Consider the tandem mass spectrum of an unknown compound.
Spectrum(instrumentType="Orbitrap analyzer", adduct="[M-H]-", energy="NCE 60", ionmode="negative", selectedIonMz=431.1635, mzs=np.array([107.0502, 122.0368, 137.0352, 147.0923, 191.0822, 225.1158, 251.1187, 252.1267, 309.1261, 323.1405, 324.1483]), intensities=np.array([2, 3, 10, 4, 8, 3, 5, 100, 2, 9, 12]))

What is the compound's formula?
C22H28N2O5S
Proposed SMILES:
CCCOc1ccc(S(=O)(=O)Nc2ccc3c(c2)N(C(=O)COC)CCC3)cc1C
